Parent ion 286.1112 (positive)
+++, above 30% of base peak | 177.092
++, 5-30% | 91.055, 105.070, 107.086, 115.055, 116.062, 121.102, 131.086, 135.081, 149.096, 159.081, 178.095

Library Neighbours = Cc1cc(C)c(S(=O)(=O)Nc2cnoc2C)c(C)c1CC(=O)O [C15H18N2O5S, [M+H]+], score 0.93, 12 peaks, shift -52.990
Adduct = [M+H]+
Neutral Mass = 285.1035
Formula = C13H19NO4S
Precursor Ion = C13H20NO4S+
Fragments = 177.092 C11H13O2+, 131.086 C10H11+, 91.055 C7H7+
Groups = carboxylic acid; sulfonamide; benzene ring
Smiles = Cc1cc(C)c(S(=O)(=O)N(C)C)c(C)c1CC(=O)O
Instrument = Bruker timsTOF Pro 2
Collision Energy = 20/40/60 eV combined
Ccs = 157.0
